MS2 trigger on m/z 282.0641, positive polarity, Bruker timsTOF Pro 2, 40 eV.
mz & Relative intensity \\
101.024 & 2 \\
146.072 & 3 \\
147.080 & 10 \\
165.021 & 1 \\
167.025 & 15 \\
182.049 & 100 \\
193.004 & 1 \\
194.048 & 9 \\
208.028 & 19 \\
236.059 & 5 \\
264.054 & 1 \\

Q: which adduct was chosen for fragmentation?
[M+H]+
What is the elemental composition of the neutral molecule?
C12H12ClN3O3
What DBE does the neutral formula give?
8
Predicted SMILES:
Cn1c(NC(=O)CCC(=O)O)nc2cc(Cl)ccc21
